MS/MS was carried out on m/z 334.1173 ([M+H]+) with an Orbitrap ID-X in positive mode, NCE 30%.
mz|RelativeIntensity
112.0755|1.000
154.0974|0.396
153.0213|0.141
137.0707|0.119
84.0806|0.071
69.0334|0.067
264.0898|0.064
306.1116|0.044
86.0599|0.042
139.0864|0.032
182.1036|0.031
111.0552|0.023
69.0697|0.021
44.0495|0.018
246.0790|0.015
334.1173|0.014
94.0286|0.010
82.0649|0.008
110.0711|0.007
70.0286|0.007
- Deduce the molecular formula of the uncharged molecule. C14H16ClN7O
- Which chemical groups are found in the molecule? amide, benzene ring, imidazole, aryl chloride
- Candidate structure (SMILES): O=C(CCCn1cnnn1)NCCn1cnc2cc(Cl)ccc21
